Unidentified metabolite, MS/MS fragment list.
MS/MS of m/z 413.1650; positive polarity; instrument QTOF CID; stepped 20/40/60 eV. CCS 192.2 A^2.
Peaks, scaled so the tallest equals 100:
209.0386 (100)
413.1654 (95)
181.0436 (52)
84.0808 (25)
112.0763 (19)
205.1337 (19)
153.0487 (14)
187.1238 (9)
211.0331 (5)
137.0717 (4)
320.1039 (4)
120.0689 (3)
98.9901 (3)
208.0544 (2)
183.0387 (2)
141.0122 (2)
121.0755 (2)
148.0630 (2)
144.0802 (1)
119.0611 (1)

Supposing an [M+H]+ ion, M works out to 413.1650 - 1.0073 = 412.1577 Da.
Mass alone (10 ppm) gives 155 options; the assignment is C21H24N4O3S, error +2.0 ppm, RDBE 12.
Main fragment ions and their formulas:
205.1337 C12H17N2O+, loss of C9H8N2O2S
187.1238 C12H15N2+, loss of C9H10N2O3S
181.0436 C8H9N2OS+, loss of C13H16N2O2
153.0487 C7H9N2S+, loss of C14H16N2O3
137.0717 C7H9N2O+, loss of C14H16N2O2S
112.0763 C6H10NO+, loss of C15H15N3O2S
84.0808 C5H10N+, loss of C16H15N3O3S; tetrahydropyridinium (piperidine type)
Explained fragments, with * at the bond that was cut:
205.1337 *N1CCCC(C(=O)Nc2ccccc2)C1
181.0436 *Cc1csc(N2CCCC2=O)n1
84.0808 *C1CCCN(*)C1
The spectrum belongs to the C21H24N4O3S compound O=C(Nc1ccccc1)C1CCCN(C(=O)Cc2csc(N3CCCC3=O)n2)C1.
